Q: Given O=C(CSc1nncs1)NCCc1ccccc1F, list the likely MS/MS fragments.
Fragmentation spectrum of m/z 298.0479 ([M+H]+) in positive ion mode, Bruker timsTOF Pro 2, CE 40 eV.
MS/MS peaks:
over 30% at m/z 103.0545	123.0607	130.9736	158.9686.
5 to 30% at m/z 87.0010	138.0717	160.9641.
up to 5% at m/z 77.0383	99.0010	118.0653	135.0610	150.0717	184.0585	212.0550.
CCS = 163.1
